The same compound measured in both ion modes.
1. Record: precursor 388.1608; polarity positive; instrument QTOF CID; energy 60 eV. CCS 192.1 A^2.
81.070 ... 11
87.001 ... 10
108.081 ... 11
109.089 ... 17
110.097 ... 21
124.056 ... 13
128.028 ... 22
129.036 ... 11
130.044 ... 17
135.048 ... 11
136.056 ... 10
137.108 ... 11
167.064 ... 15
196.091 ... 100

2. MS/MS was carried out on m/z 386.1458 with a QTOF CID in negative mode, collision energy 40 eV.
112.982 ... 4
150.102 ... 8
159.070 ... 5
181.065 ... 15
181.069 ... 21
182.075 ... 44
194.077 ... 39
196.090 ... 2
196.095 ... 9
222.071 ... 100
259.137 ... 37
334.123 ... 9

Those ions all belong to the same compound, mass 387.1535 from 388.1608 as [M+H]+, 387.1531 from 386.1458 as [M-H]-.
Formula: C19H22FN5OS
Fragments: from the [M-H]- precursor, 222.071 C10H12N3OS-; 182.075 C8H12N3S-; 150.102 C8H12N3-
Smiles: c1(N(CCC#N)C(=O)CSc2nnc(CC3CCCC3)[nH]2)ccc(F)cc1
